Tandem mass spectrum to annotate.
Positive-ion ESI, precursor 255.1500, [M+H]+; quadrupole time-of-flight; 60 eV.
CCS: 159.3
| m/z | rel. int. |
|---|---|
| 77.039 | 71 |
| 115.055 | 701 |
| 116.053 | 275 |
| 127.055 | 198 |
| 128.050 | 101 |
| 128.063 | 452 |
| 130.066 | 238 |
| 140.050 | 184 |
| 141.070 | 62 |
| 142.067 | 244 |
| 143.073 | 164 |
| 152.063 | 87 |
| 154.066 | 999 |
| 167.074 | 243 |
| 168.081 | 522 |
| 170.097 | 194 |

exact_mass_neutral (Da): 254.1419. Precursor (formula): C16H19N2O+. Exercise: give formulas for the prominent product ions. 168.081 C12H10N+; 167.074 C12H9N+; 154.066 C11H8N+; 142.067 C10H8N+; 127.055 C10H7+. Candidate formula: C16H18N2O. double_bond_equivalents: 9. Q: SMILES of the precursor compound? CCc1nc2ccccc2c(C)c1C(=O)NC1CC1.
